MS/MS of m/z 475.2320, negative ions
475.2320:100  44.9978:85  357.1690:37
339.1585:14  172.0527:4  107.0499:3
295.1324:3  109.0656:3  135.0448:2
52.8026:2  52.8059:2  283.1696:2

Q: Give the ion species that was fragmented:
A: [M+HCOO]-
Q: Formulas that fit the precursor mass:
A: C20H38Cl2F2N2O (+2.0 ppm), C21H30N6O4 (+2.2 ppm), C19H32F2N6OS (+2.7 ppm), C25H34O6 (-4.0 ppm), C23H37Cl2FN2 (+4.7 ppm); 52 CHNOPSFCl formulas within 5 ppm
Q: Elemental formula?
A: C25H34O6
Q: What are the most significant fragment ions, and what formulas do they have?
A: 357.1690 C21H25O5-, 339.1585 C21H23O4-, 172.0527 C11H8O2-, 44.9978 CHO2-
Q: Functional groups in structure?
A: ketone; alcohol; steroid-type tetracycle
Q: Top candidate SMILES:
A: CCCC1OC2CC3C4CCC5=CC(=O)C=CC5(C)C4C(O)CC3(C)C2(C(=O)CO)O1
Q: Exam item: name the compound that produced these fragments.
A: budesonide
Q: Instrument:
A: Orbitrap ID-X, MSn scans merged into one pseudo-MS2
Q: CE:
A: stepped or merged NCE 15/20/40/60
